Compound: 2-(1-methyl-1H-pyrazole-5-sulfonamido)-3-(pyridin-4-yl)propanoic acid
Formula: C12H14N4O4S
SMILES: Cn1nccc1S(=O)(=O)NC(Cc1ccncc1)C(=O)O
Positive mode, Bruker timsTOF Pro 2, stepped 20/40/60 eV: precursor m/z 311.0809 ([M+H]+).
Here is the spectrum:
82.0533 2
92.0503 7
93.0579 74
104.0500 21
106.0656 5
121.0767 8
122.0607 3
145.0072 3
150.0555 60
162.0337 6
218.0235 6
311.0823 100
